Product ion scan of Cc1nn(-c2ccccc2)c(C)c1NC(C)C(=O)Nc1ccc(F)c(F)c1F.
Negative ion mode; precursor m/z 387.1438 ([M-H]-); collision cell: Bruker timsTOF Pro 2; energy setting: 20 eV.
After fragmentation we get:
Low [below 5%]:
143.019	146.022	182.043
Mid [5-30%]:
144.027
High [above 30% of base peak]:
154.011	367.138	387.144
Ion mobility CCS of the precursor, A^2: 194.4
